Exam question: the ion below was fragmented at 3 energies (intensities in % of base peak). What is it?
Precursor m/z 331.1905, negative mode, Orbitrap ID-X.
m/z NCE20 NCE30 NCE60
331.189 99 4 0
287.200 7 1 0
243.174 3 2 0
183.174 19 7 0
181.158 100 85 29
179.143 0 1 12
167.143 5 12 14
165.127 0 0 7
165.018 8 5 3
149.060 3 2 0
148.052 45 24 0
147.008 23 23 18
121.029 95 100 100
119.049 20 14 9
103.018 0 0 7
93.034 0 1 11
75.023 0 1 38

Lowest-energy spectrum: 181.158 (C12H21O-) on top. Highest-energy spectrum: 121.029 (C7H5O2-) on top.
adduct: [M-H]-
fragments: 183.174 C12H23O-; 181.158 C12H21O-; 179.143 C12H19O-; 167.143 C11H19O-; 148.052 C9H8O2-; 147.008 C8H3O3-; 121.029 C7H5O2-; 119.049 C8H7O-
formula: C20H28O4
smiles: CCCCC1CCC(C(C)OC(=O)c2ccccc2C(=O)O)CC1
